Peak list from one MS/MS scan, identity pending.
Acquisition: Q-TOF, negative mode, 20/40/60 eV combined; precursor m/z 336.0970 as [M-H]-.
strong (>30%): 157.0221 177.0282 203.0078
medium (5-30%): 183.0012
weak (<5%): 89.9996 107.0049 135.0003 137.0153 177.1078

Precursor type [M-H]-; M(neutral) = 336.0970 + 1.0073 = 337.1043 Da.
Of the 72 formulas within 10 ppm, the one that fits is C16H14F3N3O2 (+1.4 ppm, RDBE 10).
Peak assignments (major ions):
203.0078 C7H2F3N2O2-, loss of C9H11N
183.0012 C7HF2N2O2-, loss of C9H12FN
177.0282 C6H4F3N2O-, loss of C10H9NO
157.0221 C6H3F2N2O-, loss of C10H10FNO
Structural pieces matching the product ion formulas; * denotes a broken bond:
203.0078 *C(=O)Nc1cc(C(F)(F)F)c[nH]c1=O
177.0282 *Nc1cc(C(F)(F)F)c[nH]c1=O
In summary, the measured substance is O=C(Nc1cc(C(F)(F)F)c[nH]c1=O)NC1CC1c1ccccc1, of composition C16H14F3N3O2.
